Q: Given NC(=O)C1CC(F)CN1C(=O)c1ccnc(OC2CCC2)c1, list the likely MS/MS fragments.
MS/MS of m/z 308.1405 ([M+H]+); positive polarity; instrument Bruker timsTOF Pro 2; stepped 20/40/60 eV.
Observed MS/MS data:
minor (up to 5%): m/z 176.0721
intermediate (5 to 30%): m/z 94.0297
dominant (over 30%): m/z 122.0245	209.0731	237.0679	254.0947	308.1417
Collision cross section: 173.2
